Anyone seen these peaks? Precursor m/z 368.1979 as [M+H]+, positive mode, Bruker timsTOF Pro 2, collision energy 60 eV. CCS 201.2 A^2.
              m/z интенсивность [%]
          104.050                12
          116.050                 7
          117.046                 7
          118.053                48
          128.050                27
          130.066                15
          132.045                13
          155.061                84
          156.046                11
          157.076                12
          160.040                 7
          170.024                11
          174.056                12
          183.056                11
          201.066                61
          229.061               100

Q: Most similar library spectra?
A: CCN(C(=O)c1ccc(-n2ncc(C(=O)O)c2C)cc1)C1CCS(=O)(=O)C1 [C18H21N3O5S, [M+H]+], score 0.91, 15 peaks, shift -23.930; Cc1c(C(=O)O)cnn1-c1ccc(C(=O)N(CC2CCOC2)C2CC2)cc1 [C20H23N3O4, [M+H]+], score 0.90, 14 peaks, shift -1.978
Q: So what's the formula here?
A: C21H25N3O3
Q: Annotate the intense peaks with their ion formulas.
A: 229.061 C12H9N2O3+, 201.066 C11H9N2O2+, 155.061 C10H7N2+, 130.066 C9H8N+, 128.050 C9H6N+
Q: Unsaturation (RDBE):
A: 11
Q: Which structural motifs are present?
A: ester, amide, benzene ring, piperidine, pyrazole
Q: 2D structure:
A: n1(-c2ccc(C(=O)N3CCCC4(CC4)C3)cc2)ncc(C(=O)OCC)c1C
Q: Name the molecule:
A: ethyl 1-(4-{5-azaspiro[2.5]octane-5-carbonyl}phenyl)-5-methyl-1H-pyrazole-4-carboxylate
